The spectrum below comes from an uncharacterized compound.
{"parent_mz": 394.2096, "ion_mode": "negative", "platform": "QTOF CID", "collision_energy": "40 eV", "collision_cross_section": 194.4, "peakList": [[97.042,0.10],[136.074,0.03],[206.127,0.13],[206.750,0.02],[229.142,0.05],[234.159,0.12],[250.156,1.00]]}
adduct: [M+HCOO]-
formula: C17H27N5O3
smiles: Cc1nonc1CC(=O)NC1CCN(C2CCNC2=O)CC(C)(C)C1
